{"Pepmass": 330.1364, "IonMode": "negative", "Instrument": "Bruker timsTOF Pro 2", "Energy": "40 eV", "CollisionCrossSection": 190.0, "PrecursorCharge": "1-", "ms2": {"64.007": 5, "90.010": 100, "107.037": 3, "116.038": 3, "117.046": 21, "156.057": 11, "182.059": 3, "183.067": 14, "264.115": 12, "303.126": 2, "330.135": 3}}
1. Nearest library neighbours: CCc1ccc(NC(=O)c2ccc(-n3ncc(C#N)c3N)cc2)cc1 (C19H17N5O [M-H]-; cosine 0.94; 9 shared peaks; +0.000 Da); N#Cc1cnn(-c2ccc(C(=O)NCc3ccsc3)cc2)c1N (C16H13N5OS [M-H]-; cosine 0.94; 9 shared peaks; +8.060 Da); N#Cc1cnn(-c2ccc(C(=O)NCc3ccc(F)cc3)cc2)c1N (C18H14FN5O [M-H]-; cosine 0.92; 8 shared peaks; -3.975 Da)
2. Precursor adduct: [M-H]-
3. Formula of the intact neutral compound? C19H17N5O
4. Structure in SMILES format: Cc1cc(C)cc(NC(=O)c2ccc(-n3ncc(C#N)c3N)cc2)c1
